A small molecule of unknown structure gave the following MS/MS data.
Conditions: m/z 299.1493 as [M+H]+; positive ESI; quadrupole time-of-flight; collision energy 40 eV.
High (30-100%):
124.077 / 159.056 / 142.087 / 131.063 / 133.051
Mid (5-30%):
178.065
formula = C16H18N4O2
smiles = C1CCN(C2CN(C(=O)Cc3ccc4cn[nH]c4c3)C2)C1=O
